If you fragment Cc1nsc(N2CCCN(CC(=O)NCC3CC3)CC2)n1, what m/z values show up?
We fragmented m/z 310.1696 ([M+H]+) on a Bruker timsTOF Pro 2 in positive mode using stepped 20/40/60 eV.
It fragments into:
high (30-100%):
168.0587 [C7H10N3S+],211.1023 [C9H15N4S+],310.1700 [C14H24N5OS+]
mid (5-30%):
70.0654 [C4H8N+],127.0326 [C5H7N2S+],142.0415,156.0606 [C6H10N3S+],166.0438 [C7H8N3S+]
low (0-5%):
74.0048,101.0178 [C3H5N2S+],115.0333,142.0465,212.1012,213.0983
